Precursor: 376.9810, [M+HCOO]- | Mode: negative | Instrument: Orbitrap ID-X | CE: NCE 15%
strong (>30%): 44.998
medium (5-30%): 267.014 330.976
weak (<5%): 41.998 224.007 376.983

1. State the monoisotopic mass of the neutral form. 331.9830
2. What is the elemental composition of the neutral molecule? C11H13BrN2O3S
3. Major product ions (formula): 330.976 C11H12BrN2O3S-, 267.014 C11H12BrN2O-, 41.998 CNO-
4. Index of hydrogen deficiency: 6
5. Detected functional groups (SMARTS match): amide; sulfonamide; benzene ring; aryl bromide
6. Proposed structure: NC(=O)CN1C(c2ccc(Br)cc2)CCS1(=O)=O
